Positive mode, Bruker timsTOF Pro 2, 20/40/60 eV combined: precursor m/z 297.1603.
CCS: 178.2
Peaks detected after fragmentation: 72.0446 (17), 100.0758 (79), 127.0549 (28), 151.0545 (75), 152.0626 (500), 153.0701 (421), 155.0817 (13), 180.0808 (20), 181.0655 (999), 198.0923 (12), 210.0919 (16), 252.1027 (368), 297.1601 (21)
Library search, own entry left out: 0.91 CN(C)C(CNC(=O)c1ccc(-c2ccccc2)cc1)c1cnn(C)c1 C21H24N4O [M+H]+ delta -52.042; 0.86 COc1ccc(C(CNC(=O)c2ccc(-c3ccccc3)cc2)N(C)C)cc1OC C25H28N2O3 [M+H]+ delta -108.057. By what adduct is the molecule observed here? [M+H]+. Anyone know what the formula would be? C18H20N2O2. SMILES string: CN(C)C(=O)CCNC(=O)c1ccc(-c2ccccc2)cc1.
